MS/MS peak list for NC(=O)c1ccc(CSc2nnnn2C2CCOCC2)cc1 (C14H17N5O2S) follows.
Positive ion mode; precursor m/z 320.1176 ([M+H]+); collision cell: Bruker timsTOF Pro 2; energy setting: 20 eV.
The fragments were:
149.0065 100 C8H5OS+
134.0614 85
303.0892 79 C14H15N4O2S+
135.0448 67
237.0434 37
85.0645 23 C5H9O+
219.0335 21 C9H7N4OS+
219.0389 17
106.0642 13 C7H8N+
166.0332 6
236.0569 5
149.0943 4
166.0370 4
98.0619 4
123.0279 3
CCS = 175.2
